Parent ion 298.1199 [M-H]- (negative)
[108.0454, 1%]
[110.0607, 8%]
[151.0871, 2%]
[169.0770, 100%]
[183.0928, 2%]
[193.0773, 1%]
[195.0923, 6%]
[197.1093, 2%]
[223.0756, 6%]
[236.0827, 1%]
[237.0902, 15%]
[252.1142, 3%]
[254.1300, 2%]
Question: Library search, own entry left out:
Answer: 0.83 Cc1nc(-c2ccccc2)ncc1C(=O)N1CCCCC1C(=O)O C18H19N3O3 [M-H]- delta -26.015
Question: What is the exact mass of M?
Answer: 299.1270
Question: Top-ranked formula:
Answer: C16H17N3O3
Question: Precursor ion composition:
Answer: C16H16N3O3-
Question: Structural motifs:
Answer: carboxylic acid; amide; benzene ring; pyrimidine
Question: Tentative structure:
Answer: Cc1nc(-c2ccccc2)ncc1C(=O)N(C)C(C)C(=O)O
Question: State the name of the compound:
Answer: 2-[N-methyl-1-(4-methyl-2-phenylpyrimidin-5-yl)formamido]propanoic acid
Question: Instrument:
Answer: Bruker timsTOF Pro 2
Question: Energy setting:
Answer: 40 eV
Question: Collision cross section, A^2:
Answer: 177.1
